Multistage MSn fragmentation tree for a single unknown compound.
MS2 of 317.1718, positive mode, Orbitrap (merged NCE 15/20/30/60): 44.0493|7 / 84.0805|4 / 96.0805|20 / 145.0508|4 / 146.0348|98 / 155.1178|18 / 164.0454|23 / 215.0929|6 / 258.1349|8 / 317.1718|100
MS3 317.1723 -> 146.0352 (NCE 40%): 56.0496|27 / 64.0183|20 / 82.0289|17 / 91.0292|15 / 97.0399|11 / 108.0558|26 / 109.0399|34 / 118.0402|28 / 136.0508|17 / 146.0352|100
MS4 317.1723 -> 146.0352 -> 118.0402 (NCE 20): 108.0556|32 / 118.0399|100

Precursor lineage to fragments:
C15H21N6O2+ -(C8H17N3O)-> C7H4N3O+ -(CO)-> C6H4N3+
Precursor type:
[M+H]+
Give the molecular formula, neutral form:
C15H20N6O2
Inferred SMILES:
CNC(=O)CN1CCC(NC(=O)c2cnn3cccnc23)CC1
